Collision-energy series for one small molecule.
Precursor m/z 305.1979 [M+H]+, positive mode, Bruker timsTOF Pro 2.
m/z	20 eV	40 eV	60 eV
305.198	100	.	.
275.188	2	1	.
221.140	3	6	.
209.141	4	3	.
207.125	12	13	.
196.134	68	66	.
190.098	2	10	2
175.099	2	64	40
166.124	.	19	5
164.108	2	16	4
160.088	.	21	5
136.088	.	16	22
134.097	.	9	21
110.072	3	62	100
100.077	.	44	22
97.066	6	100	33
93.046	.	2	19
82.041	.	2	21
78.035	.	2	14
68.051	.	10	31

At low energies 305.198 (C16H25N4O2+) dominates the spectrum; 110.072 (C5H8N3+) does so at high energies.
Question: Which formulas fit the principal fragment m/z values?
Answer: 207.125 C10H15N4O+, 196.134 C11H18NO2+, 190.098 C10H12N3O+, 175.099 C9H11N4+, 166.124 C10H16NO+, 164.108 C10H14NO+, 160.088 C9H10N3+, 136.088 C7H10N3+
Question: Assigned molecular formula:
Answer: C16H24N4O2
Question: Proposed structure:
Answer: COC1CC(c2nc(C3CC3)n[nH]2)N(CC2=CCCOC2)C1
